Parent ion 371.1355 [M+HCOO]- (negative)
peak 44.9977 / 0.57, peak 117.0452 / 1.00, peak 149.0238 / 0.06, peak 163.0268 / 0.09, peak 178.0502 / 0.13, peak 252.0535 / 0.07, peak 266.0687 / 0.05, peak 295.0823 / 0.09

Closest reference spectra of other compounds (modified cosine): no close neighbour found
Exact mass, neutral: 326.1379
Candidate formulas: C11H19N8O2P (+1.3 ppm), C17H18N4O3 (-1.8 ppm), C16H26Cl2F2 (-2.0 ppm); 26 CHNOPSFCl formulas within 5 ppm
From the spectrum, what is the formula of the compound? C17H18N4O3
What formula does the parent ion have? C18H19N4O5-
Annotated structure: COc1cc(-c2nnn(-c3ccccc3)c2N)cc(OC)c1OC
MS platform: Orbitrap ID-X
Which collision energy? 60% (normalized)
